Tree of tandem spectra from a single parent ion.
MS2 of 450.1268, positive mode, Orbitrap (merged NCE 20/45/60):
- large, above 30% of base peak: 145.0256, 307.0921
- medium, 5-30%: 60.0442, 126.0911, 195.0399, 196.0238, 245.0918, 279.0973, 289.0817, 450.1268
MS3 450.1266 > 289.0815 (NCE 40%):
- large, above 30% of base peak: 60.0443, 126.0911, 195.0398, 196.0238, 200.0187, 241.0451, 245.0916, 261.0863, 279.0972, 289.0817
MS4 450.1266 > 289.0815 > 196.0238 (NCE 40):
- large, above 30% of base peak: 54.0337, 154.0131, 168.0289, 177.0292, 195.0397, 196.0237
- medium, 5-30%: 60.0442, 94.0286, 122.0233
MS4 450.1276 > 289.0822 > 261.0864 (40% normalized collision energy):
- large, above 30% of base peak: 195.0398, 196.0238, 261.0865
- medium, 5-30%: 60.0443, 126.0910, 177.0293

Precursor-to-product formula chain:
C21H19F3N3O5+ -(C7H6F3N)-> C14H13N2O5+
adduct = [M+H]+
formula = C21H18F3N3O5
smiles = c1(F)cc(F)c(CNC(=O)c2cn3c(c(O)c2=O)C(=O)N2C4CCC(C4)OC2C3)c(F)c1
name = Bictegravir
